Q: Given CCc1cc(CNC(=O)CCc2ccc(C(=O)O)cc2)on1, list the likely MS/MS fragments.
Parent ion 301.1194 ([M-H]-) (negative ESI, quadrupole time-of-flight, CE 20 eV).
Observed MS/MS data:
82.030 10 C4H4NO-
97.040 2 C4H5N2O-
125.072 18 C6H9N2O-
148.073 3
148.077 10 C9H10NO-
188.072 10 C11H10NO2-
192.066 12 C10H10NO3-
202.089 7
257.130 13 C15H17N2O2-
301.119 100 C16H17N2O4-
Collision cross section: 175.1
